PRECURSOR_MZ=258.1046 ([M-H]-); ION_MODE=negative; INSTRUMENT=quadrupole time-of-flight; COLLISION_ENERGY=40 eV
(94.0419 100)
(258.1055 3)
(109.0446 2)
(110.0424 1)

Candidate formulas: C14H14FN3O (-0.8 ppm), C6H16ClF2N7 (-1.9 ppm), C11H15F2N3O2 (-5.2 ppm), C13H19ClFNO (-7.9 ppm), C8H16F3N3O3 (-9.6 ppm); 15 CHNOPSFCl formulas within 10 ppm. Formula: C14H14FN3O. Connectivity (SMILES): CC(Cc1cccc(F)c1)C(=O)Nc1cnccn1.
